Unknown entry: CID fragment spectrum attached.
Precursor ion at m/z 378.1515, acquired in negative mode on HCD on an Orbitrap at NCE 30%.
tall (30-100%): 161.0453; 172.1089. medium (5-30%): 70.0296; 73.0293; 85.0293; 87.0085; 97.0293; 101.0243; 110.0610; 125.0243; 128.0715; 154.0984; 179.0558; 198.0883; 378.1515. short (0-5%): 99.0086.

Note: [M-H]- assumed; M = 378.1515 + 1.0073 = 379.1588 Da.
Formula: C14H25N3O9, -0.8 ppm, RDBE 4 (one of 42 candidates at 5 ppm).
Fragment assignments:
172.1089 C7H14N3O2-, loss of C7H10O7
161.0453 C6H9O5-, loss of C8H15N3O4
154.0984 C7H12N3O-, loss of C7H12O8
110.0610 C6H8NO-, loss of C8H16N2O8
101.0243 C4H5O3-, loss of C10H19N3O6
Identification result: Kasuminl (C14H25N3O9) with SMILES CC1OC(OC2C(O)C(O)C(O)C(O)C2O)C(N)CC1N=C(N)C(=O)O.
